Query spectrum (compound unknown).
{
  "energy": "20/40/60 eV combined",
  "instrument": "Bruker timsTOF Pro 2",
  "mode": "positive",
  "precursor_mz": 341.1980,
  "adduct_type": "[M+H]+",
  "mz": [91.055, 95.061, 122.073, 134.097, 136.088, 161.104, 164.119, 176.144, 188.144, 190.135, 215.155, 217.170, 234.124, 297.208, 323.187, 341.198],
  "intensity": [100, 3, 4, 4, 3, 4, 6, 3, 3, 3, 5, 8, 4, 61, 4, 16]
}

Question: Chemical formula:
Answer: C19H24N4O2
Question: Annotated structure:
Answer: CCCC1CN(c2ccc(C(=O)O)nn2)CCN1Cc1ccccc1
